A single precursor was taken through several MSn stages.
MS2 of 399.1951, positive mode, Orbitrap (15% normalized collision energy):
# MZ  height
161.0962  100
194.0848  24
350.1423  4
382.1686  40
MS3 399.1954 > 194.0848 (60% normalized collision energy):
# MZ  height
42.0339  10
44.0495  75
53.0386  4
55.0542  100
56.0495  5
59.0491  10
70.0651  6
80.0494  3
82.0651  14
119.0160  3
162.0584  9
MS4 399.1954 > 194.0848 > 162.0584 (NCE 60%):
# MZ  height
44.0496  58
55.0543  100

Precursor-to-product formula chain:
C19H31N2O5S+ -(C12H15NO2)-> C7H16NO3S+ -(CH4O)-> C6H12NO2S+
ADDUCT: [M+NH4]+
FORMULA: C19H27NO5S
SMILES: COCCN(C(=O)C1CC(C)(C)Oc2ccccc21)C1CCS(=O)(=O)C1
